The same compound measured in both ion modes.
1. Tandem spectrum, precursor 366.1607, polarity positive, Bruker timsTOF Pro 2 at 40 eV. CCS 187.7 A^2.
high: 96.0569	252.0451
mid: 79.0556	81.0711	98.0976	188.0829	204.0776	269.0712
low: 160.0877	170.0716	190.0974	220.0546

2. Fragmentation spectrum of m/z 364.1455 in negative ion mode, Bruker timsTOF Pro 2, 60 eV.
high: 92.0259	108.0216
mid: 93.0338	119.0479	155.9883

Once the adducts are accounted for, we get 365.1534 from 366.1607 as [M+H]+; 365.1528 from 364.1455 as [M-H]-.
formula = C16H23N5O3S
fragments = from the [M-H]- precursor, 93.0338 C6H5O-, 92.0259 C4H2N3-
smiles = Cn1ncnc1COc1ccc(S(=O)(=O)NC2CCCC2CN)cc1
